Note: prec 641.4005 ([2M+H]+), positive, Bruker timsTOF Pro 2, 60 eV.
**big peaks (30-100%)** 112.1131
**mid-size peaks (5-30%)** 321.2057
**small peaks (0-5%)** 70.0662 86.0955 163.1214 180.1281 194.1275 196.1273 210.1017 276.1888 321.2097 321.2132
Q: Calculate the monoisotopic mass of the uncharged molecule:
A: 320.1961
Q: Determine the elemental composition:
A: C15H24N6O2
Q: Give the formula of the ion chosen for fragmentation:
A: C30H49N12O4+
Q: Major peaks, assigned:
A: 194.1275 C10H16N3O+; 163.1214 C10H15N2+; 112.1131 C7H14N+
Q: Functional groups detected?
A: amide; tertiary amine; piperidine
Q: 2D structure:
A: Cc1nnc2n1CC(C(N)=O)N(C(=O)CN1CCC(C)CC1)C2
Q: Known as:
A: 3-methyl-7-[2-(4-methylpiperidin-1-yl)acetyl]-5H,6H,7H,8H-[1,2,4]triazolo[4,3-a]pyrazine-6-carboxamide
